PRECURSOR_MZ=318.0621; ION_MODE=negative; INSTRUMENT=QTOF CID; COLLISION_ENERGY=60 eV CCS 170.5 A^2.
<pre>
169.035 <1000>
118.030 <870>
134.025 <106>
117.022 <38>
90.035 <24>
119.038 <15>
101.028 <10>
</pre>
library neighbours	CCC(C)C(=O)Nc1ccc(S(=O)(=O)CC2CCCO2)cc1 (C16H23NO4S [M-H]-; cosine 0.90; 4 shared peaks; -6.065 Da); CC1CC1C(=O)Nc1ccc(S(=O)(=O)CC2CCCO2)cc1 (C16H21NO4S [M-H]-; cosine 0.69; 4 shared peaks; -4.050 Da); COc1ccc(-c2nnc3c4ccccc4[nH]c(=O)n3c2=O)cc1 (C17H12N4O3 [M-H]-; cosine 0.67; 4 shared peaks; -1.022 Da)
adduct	[M-H]-
candidate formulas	C13H15F2NO4S (+1.2 ppm), C16H14FNO3S (+4.8 ppm), C13H18FNO3S2 (-5.8 ppm), C14H14N3O4P (-8.8 ppm); 65 CHNOPSFCl formulas within 10 ppm
formula	C13H15F2NO4S
fragments	118.030 C7H4NO-, 117.022 C7H3NO-
name	2,2-difluoro-N-{4-[(oxolan-2-yl)methanesulfonyl]phenyl}acetamide
smiles	O=C(Nc1ccc(S(=O)(=O)CC2CCCO2)cc1)C(F)F
